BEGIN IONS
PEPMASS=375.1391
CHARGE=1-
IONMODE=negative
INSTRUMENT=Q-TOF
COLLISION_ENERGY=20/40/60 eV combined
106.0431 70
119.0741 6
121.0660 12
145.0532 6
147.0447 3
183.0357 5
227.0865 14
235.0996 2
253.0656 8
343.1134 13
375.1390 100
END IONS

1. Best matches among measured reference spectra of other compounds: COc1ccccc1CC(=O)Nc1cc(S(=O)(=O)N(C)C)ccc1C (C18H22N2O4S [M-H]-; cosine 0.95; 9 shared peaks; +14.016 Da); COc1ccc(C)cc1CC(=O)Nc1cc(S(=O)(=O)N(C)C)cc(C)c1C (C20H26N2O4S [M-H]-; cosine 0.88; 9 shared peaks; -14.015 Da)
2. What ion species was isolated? [M-H]-
3. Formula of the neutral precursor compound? C19H24N2O4S
4. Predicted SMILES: COc1ccccc1CC(=O)Nc1cc(S(=O)(=O)N(C)C)cc(C)c1C
